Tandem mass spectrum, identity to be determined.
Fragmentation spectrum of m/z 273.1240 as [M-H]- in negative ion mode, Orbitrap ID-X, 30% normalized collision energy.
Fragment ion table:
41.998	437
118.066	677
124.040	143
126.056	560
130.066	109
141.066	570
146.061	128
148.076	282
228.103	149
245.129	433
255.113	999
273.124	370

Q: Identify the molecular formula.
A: C15H18N2O3
Q: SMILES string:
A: O=C1CC(C(=O)NC2c3ccccc3CC2O)CCN1
